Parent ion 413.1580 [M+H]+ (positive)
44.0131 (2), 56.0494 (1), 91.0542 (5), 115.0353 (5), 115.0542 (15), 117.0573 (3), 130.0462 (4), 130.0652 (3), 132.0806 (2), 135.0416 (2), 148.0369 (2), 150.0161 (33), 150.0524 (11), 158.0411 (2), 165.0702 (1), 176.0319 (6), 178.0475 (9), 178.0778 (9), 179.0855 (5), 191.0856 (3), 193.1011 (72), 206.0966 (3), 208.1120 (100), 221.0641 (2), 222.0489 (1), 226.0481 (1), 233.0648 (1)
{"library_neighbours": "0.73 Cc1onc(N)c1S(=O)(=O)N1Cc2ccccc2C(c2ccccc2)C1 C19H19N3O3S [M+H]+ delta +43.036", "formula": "C22H19F3N4O", "smiles": "O=C(c1nnn(C2CC2)c1C(F)(F)F)N1Cc2ccccc2C(c2ccccc2)C1", "instrument": "Orbitrap ID-X", "collision_energy": "NCE 30"}
